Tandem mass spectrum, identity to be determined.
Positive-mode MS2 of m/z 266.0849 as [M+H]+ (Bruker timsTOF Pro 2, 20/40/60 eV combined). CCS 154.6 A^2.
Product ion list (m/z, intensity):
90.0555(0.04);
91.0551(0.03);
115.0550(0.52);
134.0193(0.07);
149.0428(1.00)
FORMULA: C13H15NO3S
SMILES: CC(NC(=O)C1SCCc2ccccc21)C(=O)O
